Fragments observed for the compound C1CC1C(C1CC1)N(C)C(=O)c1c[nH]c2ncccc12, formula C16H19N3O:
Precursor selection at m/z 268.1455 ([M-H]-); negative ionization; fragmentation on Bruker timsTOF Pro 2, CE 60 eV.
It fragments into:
115.030 60 C7H3N2-
116.038 100 C7H4N2-
117.047 10 C7H5N2-
144.034 7 C8H4N2O-
172.054 4 C9H6N3O-
198.068 3 C11H8N3O-
